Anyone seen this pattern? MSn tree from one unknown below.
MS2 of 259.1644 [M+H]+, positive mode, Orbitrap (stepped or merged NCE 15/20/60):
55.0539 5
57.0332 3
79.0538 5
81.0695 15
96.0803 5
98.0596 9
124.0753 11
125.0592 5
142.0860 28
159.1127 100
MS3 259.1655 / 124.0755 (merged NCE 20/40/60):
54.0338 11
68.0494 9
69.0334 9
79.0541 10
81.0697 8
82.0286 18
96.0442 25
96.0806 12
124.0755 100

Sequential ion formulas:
C12H23N2O4+, minus C5H13NO3 gives C7H10NO+
{"formula": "C12H22N2O4", "smiles": "CC(C)(C)OC(=O)NC(CO)CC1CCNC1=O"}
